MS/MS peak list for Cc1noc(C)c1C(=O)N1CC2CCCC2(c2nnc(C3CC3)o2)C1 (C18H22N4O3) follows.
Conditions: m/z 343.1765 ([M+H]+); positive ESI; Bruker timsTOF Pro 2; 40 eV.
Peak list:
(82.0293, 61)
(93.0706, 3)
(124.0402, 100)
(190.1111, 3)
(203.1187, 5)
(218.1297, 4)
(220.1455, 16)
(246.1246, 11)
CCS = 181.8
